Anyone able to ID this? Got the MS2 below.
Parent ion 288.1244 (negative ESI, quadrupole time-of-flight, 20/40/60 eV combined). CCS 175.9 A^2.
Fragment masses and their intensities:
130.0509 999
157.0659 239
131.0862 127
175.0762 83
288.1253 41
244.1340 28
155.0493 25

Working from [M-H]-: M = 288.1244 + 1.0073 = 289.1317 Da.
My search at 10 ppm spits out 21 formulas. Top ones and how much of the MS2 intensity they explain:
C16H19NO4 +0.9 ppm, 100%
C10H20N5O3P +4.5 ppm, 100%
C9H16FN7O3 +6.3 ppm, 100%
Candidate C16H19NO4 preferred (+0.9 ppm, RDBE 8); candidates such as C10H20N5O3P achieve the same coverage only with more heteroatom kinds.
Explaining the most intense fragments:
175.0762 C11H11O2-, loss of C5H7NO2
157.0659 C11H9O-, loss of C5H9NO3
131.0862 C10H11-, loss of C6H7NO4
130.0509 C5H8NO3-, loss of C11H10O
Parts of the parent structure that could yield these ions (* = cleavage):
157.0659 *C(=O)Cc1ccc2c(c1)CCC2
131.0862 *Cc1ccc2c(c1)CCC2
130.0509 *N1CCOCC1C(=O)O
The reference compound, O=C(O)C1COCCN1C(=O)Cc1ccc2c(c1)CCC2, has the formula C16H19NO4.
